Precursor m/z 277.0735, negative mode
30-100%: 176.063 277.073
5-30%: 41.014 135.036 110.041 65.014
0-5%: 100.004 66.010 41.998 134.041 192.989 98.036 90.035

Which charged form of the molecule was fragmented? [M-H]-
Possible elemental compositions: C8H10N10S (-1.0 ppm), C15H10N4O2 (+1.4 ppm), C8H16F2O8 (-2.0 ppm), C7H11F5N4O2 (+2.0 ppm), C12H11FN4O3 (-2.7 ppm); 18 CHNOPSFCl formulas within 5 ppm
Which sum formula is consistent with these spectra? C12H11FN4O3
Exercise: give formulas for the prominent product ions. 176.063 C9H7FN3-; 100.004 C3H2NO3-; 65.014 C3HN2-
Anyone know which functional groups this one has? carboxylic acid, amide, benzene ring, aryl fluoride
Predicted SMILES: Cc1nc(C(=O)NCC(=O)O)nn1-c1ccc(F)cc1
MS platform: Orbitrap ID-X, MSn scans merged into one pseudo-MS2
Energy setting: merged NCE 20/30/40/60
